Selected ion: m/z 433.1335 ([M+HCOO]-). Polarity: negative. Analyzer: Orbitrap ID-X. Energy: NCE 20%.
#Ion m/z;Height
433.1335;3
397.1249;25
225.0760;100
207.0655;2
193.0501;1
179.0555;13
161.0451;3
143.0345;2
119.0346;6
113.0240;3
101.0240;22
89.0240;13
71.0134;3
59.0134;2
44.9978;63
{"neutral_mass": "388.1369", "formula": "C17H24O10", "precursor_ion": "C18H25O12-", "class": "Prenol lipids / Terpene glycosides", "np_class": "Terpenoids / Monoterpenoids", "smiles": "COC(=O)C1=COC(OC2OC(CO)C(O)C(O)C2O)C2C(C)CC(=O)C12", "name": "Verbenalin", "main_genus": "Verbena"}
